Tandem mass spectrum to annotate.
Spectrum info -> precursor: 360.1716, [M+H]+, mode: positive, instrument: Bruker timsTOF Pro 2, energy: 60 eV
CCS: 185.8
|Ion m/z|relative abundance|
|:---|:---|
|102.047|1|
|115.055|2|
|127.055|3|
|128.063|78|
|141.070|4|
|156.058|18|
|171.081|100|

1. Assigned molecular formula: C22H21N3O2
2. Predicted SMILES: COc1ccc2cc(CN(C)Cc3cc(=O)n4ccccc4n3)ccc2c1
